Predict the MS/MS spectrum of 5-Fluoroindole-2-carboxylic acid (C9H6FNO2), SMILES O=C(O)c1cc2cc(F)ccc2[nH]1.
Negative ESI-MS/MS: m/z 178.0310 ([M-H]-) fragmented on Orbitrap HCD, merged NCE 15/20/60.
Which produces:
s, over 30%	134.041
m, 5 to 30%	64.019 114.034 178.031
